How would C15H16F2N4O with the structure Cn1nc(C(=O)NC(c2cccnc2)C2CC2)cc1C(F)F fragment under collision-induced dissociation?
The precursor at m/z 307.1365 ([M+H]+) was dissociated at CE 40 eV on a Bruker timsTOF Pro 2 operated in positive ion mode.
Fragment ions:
Abundant (above 30% of base peak):
117.058 130.066 132.082 159.037 [C6H5F2N2O+]
Less abundant (5-30%):
80.050 [C5H6N+] 107.061 [C6H7N2+] 115.055 175.087 [C10H11N2O+]
Low abundance (below 5%):
103.055 105.071 147.092
Ion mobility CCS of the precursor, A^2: 177.5
